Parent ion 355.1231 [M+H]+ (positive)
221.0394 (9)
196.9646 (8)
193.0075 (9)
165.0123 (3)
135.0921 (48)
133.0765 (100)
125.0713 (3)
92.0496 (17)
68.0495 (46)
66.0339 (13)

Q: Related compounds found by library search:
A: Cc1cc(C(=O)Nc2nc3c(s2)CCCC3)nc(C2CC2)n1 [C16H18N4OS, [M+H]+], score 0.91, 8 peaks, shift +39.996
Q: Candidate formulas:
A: C26H14N2 (+0.4 ppm), C11H23F4N2O2PS (+1.2 ppm), C12H17F3N4O5 (+2.0 ppm), C18H18N4O2S (+2.2 ppm), C15H16F6N2O (-2.4 ppm); 46 CHNOPSFCl formulas within 5 ppm
Q: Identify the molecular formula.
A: C18H18N4O2S
Q: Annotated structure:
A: CCOc1ccc2nc(NC(=O)c3cc(C)nc(C4CC4)n3)sc2c1
Q: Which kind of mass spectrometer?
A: Orbitrap ID-X
Q: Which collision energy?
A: 60% (normalized)
